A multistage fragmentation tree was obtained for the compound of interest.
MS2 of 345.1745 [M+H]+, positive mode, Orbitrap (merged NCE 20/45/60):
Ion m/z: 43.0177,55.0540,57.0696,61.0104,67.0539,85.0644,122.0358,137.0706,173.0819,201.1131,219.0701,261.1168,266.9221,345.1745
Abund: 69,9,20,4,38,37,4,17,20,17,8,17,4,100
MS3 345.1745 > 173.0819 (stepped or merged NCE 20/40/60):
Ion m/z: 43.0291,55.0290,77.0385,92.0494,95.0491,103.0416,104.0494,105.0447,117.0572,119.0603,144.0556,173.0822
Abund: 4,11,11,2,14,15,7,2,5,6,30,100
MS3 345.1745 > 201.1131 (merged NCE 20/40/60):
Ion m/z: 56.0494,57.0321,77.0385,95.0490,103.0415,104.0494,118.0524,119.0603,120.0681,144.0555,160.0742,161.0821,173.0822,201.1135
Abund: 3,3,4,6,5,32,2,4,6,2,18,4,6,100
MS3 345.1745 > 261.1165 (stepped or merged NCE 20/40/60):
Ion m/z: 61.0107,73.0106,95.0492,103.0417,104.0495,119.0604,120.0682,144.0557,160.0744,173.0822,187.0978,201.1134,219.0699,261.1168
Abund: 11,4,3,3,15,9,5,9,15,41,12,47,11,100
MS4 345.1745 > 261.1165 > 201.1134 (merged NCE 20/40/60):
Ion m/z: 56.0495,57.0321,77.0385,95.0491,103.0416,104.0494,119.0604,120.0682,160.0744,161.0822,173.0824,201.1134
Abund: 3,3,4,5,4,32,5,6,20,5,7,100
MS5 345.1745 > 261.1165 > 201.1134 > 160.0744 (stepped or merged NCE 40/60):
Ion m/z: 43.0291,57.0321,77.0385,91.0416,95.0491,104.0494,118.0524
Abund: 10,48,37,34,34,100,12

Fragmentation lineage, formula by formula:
C18H25N4OS+ -(C9H16OS)-> C9H9N4+
C18H25N4OS+ -(C7H12OS)-> C11H13N4+
C18H25N4OS+ -(C5H8O)-> C13H17N4S+ -(C2H4S)-> C11H13N4+ -(C3H5)-> C8H8N4+
1. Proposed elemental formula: C18H24N4OS
2. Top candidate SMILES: CC1CN(c2nnc(-c3ccccc3)n2CC2CCCO2)CCS1
3. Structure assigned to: 2-methyl-4-{4-[(oxolan-2-yl)methyl]-5-phenyl-4H-1,2,4-triazol-3-yl}thiomorpholine
